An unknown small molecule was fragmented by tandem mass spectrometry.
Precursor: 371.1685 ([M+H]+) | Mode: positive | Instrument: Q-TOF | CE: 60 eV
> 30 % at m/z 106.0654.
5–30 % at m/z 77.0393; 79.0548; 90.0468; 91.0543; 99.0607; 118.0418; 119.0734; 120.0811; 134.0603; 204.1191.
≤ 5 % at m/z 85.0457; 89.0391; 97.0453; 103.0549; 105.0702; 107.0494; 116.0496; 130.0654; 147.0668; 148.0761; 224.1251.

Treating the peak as [M+H]+ leaves a neutral of 371.1685 - 1.0073 = 370.1612 Da.
Mass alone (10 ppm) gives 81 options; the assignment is C20H20F2N4O, error +1.9 ppm, RDBE 12.
Major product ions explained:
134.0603 C8H8NO+, loss of C12H13F2N3
120.0811 C8H10N+, loss of C12H11F2N3O
106.0654 C7H8N+, loss of C13H13F2N3O
99.0607 C6H8F+, loss of C14H13FN4O
91.0543 C7H7+, loss of C13H14F2N4O; benzyl/tropylium
Structural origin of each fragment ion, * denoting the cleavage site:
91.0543 *Cc1ccc(*)cc1
The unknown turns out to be 4-[(1H-1,2,3-benzotriazol-1-yl)methyl]-N-[(3,3-difluorocyclopentyl)methyl]benzamide; its formula is C20H20F2N4O and its SMILES is O=C(NCC1CCC(F)(F)C1)c1ccc(Cn2nnc3ccccc32)cc1.
